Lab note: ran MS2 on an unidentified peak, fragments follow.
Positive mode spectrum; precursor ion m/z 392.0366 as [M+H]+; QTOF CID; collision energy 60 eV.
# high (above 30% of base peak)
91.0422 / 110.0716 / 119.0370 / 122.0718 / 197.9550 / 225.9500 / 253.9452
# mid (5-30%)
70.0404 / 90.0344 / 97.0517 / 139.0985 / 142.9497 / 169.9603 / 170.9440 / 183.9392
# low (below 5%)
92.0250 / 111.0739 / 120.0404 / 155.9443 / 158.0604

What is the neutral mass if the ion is [M+H]+? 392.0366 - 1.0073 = 391.0293 Da.
Elemental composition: C15H14BrN5O3, +3.4 ppm, RDBE 11.
Fragment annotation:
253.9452 C9H5BrNO3+, loss of C6H10N4
225.9500 C8H5BrNO2+, loss of C7H10N4O
197.9550 C7H5BrNO+, loss of C8H10N4O2
183.9392 C6H3BrNO+, loss of C9H12N4O2
142.9497 C5H4Br+, loss of C10H11N5O3
139.0985 C6H11N4+, loss of C9H4BrNO3
122.0718 C6H8N3+, loss of C9H7BrN2O3
119.0370 C5H3N4+, loss of C10H12BrNO3
110.0716 C5H8N3+, loss of C10H7BrN2O3
It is 7-bromo-N-[(4-cyclopropyl-4H-1,2,4-triazol-3-yl)methyl]-3-oxo-3,4-dihydro-2H-1,4-benzoxazine-5-carboxamide, C15H14BrN5O3; SMILES string C1CC1n1cnnc1CNC(=O)c1cc(Br)cc2c1NC(=O)CO2.
